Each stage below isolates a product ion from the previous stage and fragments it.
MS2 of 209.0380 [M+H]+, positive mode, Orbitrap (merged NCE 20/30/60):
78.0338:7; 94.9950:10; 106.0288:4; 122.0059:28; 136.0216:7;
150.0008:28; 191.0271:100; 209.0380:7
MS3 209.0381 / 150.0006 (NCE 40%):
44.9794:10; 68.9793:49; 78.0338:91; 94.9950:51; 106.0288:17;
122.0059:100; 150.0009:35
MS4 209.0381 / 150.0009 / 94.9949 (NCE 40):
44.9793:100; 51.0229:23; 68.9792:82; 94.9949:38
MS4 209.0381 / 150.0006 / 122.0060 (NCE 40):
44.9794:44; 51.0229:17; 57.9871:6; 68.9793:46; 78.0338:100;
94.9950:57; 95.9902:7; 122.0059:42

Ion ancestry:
C9H9N2O2S+, minus C2H5NO gives C7H4NOS+, minus C2HNO gives C5H3S+
C9H9N2O2S+, minus C2H5NO gives C7H4NOS+, minus CO gives C6H4NS+
- Provide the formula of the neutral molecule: C9H8N2O2S
- Deduced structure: Cc1nc(-c2c[nH]cc2C(=O)O)cs1
